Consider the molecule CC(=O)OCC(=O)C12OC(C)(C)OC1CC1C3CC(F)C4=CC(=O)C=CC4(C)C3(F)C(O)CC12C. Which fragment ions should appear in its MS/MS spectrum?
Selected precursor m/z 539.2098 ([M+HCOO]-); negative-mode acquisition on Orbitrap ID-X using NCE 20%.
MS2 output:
Intense (>30%): 44.9976,355.1339,375.1398 | Moderate (5-30%): 473.1973,539.2089
